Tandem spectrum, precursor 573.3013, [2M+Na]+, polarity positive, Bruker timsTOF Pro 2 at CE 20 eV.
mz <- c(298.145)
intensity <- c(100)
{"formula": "C13H25NO3S", "rdbe": "2"}
